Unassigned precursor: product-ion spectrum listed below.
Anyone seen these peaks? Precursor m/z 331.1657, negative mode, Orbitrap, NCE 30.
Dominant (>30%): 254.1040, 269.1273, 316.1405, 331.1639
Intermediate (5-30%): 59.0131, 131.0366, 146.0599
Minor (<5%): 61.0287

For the [M-H]- case the neutral comes to 331.1657 + 1.0073 = 332.1730 Da.
The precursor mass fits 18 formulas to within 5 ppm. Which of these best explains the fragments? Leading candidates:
C12H25N6O3P +1.2 ppm, 82%
C18H24N2O4 -1.9 ppm, 100%
C9H26FN6O4P -2.2 ppm, 92%
C11H21FN8O3 +2.7 ppm, 82%
Result: C18H24N2O4 explains the most MS/MS signal at -1.9 ppm, RDBE 8.
Explained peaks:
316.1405 C17H20N2O4-, loss of a methyl radical (CH3)
269.1273 C16H17N2O2-, loss of C2H6O2
254.1040 C15H14N2O2-, loss of C3H9O2
146.0599 C9H8NO-, loss of C9H15NO3
131.0366 C8H5NO-, loss of C10H18NO3
61.0287 C2H5O2-, loss of C16H18N2O2
59.0131 C2H3O2-, loss of C16H20N2O2
Fragmentation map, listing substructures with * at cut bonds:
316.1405 *Oc1ccc2cc(C(=O)NCC3(OCCO)CCCC3)[nH]c2c1
269.1273 *C1(CNC(=O)c2cc3ccc(OC)cc3[nH]2)CCCC1
146.0599 *c1cc2ccc(OC)cc2[nH]1
131.0366 *Oc1ccc2cc(*)[nH]c2c1
Best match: N-((1-(2-hydroxyethoxy)cyclopentyl)methyl)-6-methoxy-1H-indole-2-carboxamide (C18H24N2O4), SMILES COc1ccc2cc(C(=O)NCC3(OCCO)CCCC3)[nH]c2c1
Alternative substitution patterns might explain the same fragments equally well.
